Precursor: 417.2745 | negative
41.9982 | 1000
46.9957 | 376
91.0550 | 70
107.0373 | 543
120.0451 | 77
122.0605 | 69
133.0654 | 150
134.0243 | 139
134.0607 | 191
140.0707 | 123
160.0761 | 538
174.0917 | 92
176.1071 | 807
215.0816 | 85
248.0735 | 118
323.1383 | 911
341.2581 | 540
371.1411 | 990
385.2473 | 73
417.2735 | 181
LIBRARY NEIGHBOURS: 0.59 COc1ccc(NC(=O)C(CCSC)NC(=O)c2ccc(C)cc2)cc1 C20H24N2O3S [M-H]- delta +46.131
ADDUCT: [M-H]-
NEUTRAL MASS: 418.2832
FORMULA: C24H38N2O4
SMILES: COC(=O)C(CC(C)C)NC(=O)C(CC(C)C)NC(=O)c1ccc(C(C)(C)C)cc1
INSTRUMENT: Orbitrap ID-X, MSn scans merged into one pseudo-MS2
COLLISION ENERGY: NCE 20/30/40/60 merged
